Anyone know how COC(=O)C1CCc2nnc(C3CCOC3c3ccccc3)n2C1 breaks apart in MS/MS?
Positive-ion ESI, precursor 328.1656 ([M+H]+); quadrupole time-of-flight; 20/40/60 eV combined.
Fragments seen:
Small: 91.0550 [C7H7+] / 95.0611 / 148.0873 [C8H10N3+]
Medium: 162.1032 [C9H12N3+] / 190.0980 [C10H12N3O+] / 222.1242 [C11H16N3O2+] / 298.1557 [C17H20N3O2+]
Large: 328.1670 [C18H22N3O3+]
